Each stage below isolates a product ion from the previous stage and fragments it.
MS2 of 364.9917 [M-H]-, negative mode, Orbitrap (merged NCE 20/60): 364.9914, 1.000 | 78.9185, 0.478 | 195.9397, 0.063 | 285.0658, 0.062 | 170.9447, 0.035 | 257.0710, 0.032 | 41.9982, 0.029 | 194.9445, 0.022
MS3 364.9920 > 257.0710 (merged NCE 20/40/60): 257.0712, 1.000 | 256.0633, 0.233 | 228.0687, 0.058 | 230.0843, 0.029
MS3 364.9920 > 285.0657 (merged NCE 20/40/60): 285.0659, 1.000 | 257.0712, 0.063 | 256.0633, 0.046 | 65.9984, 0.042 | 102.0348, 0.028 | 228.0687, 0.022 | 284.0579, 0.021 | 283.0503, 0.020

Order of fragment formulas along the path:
C18H10BrN2O2- -(CHBrO)-> C17H9N2O-
C18H10BrN2O2- -(BrH)-> C18H9N2O2-
Formula	C18H11BrN2O2
Smiles	N#Cc1c(-c2ccccc2)cc(-c2cc(Br)ccc2O)[nH]c1=O
Name	TCS PIM-1 1
